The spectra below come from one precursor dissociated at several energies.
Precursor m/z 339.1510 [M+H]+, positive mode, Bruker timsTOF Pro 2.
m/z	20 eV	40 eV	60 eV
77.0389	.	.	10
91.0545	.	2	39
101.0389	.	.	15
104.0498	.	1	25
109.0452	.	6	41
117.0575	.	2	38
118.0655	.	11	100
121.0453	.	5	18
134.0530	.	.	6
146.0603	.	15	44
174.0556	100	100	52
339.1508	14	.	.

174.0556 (C10H8NO2+) rules the low-energy spectrum, and 118.0655 (C8H8N+) rules the high-energy one.
Annotate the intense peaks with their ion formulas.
174.0556 C10H8NO2+; 146.0603 C9H8NO+; 121.0453 C8H6F+; 118.0655 C8H8N+; 117.0575 C8H7N+; 109.0452 C7H6F+; 104.0498 C7H6N+; 101.0389 C8H5+
Suggest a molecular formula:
C20H19FN2O2
Assigned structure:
O=C1CCc2cc(C(=O)NCC3(c4ccc(F)cc4)CC3)ccc2N1
